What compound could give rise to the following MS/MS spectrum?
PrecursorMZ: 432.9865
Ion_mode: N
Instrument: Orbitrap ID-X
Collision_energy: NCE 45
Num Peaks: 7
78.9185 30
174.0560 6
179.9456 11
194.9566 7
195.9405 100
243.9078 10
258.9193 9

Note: [M-H]- assumed; M = 432.9865 + 1.0073 = 433.9938 Da.
The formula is C18H15BrN2O4S (+0.4 ppm, RDBE 12).
Interpretation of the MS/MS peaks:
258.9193 C7H4BrN2O2S-, loss of C11H10O2
243.9078 C7H3BrNO2S-, loss of C11H11NO2
179.9456 C7H3BrN-, loss of C11H11NO4S
174.0560 C10H8NO2-, loss of C8H6BrNO2S
78.9185 Br-, loss of C18H14N2O4S; bromide
Assign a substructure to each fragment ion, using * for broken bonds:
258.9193 *NS(=O)(=O)c1cc(Br)cc(C#N)c1
243.9078 *S(=O)(=O)c1cc(Br)cc(C#N)c1
179.9456 *c1cc(Br)cc(C#N)c1
174.0560 *NC(=O)C1(c2cccc(O*)c2)CC1
These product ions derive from COc1cccc(C2(C(=O)NS(=O)(=O)c3cc(Br)cc(C#N)c3)CC2)c1, molecular formula C18H15BrN2O4S.
